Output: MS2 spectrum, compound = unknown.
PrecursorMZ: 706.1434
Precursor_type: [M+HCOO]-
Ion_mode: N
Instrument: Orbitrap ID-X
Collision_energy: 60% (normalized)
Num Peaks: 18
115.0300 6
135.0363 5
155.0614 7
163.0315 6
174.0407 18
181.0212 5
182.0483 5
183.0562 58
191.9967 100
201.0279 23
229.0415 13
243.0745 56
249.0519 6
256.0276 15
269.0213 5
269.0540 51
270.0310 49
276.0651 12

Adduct [M+HCOO]- -> M = 706.1434 - 44.9982 = 661.1452 Da
Formula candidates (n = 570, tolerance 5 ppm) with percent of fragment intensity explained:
C27H28F5N5O5S2 0.0 ppm, 100%
C32H23ClF3N7O4 0.0 ppm, 100%
C35H27N5O5S2 -0.2 ppm, 100%
C31H23F4N9S2 -0.3 ppm, 100%
C36H17F6N7 +0.4 ppm, 100%
Fragment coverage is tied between C32H23ClF3N7O4 and C36H17F6N7; the assignment is C32H23ClF3N7O4 (0.0 ppm, RDBE 23).
Here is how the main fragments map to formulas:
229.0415 C12H6FN2O2-, loss of C21H18ClF2N5O4
191.9967 C8H3ClN3O-, loss of C25H21F3N4O5
183.0562 C11H7N2O-, loss of C22H17ClF3N5O5
155.0614 C10H7N2-, loss of C23H17ClF3N5O6
115.0300 C7H3N2-, loss of C26H21ClF3N5O6
The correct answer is EGFR-IN-8, C32H23ClF3N7O4, SMILES O=C(Nc1cccc(-c2nc(-c3ccc(NC(=O)c4cccnc4)cc3Cl)no2)c1)Nc1ccc(NC(=O)C2CC2)c(C(F)(F)F)c1.
